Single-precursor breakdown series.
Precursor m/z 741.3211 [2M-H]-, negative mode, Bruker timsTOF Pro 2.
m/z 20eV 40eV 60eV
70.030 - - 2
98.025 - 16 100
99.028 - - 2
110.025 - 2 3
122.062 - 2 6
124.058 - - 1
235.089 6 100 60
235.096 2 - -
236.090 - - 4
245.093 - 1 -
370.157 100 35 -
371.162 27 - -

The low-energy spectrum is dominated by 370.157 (C20H21FN3O3-), the high-energy spectrum by 98.025 (C4H4NO2-).
fragments: 370.157 C20H21FN3O3-; 235.089 C12H12FN2O2-; 98.025 C4H4NO2-
formula: C20H22FN3O3
smiles: Cc1cc(C)c(CNC(=O)C2CC(=O)N(c3ccc(C)c(F)c3)C2)c(=O)[nH]1
